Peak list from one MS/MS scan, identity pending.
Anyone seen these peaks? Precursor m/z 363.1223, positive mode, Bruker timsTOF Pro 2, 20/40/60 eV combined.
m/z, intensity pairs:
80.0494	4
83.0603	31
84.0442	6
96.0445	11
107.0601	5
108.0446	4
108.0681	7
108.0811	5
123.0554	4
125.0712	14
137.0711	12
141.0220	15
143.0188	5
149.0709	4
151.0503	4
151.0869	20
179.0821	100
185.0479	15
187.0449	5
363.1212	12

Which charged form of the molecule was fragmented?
[M+H]+
State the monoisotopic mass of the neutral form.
362.1146
Precursor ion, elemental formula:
C17H20ClN4O3+
Which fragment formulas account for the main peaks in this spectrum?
185.0479 C8H10ClN2O+; 179.0821 C9H11N2O2+; 151.0869 C8H11N2O+; 141.0220 C6H6ClN2+; 83.0603 C4H7N2+
Interpret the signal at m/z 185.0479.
C8H10ClN2O+
The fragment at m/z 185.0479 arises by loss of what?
C9H10N2O2
Which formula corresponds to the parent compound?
C17H19ClN4O3
rdbe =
10
Contained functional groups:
amide, benzene ring, aryl chloride
Structure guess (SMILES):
CC(=O)Nc1ccc(NC(=O)CCCc2nc(C3CC3)no2)cc1Cl
